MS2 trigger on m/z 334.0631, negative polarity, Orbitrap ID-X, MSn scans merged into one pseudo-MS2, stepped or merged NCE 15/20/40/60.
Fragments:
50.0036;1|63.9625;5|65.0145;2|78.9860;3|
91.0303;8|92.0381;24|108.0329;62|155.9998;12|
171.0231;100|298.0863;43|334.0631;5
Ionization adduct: [M+Cl]-
Top-ranked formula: C12H17N3O4S
Structure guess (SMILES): c1(S(C)(=O)=O)ccc(NC(=O)NC2CCOCC2)cn1
What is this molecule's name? 3-(6-methanesulfonylpyridin-3-yl)-1-(oxan-4-yl)urea
